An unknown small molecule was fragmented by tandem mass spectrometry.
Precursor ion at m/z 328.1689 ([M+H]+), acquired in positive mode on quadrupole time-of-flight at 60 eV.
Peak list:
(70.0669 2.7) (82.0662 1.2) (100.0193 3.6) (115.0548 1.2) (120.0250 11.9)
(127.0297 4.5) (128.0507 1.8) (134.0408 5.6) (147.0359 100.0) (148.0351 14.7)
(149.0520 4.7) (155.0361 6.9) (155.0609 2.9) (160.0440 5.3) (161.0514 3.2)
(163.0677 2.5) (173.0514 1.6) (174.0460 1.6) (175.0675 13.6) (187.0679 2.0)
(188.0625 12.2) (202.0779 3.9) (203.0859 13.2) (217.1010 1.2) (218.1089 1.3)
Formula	C16H18FN7
Smiles	N#Cc1ccc(N2CCN(Cc3nnnn3C3CC3)CC2)c(F)c1
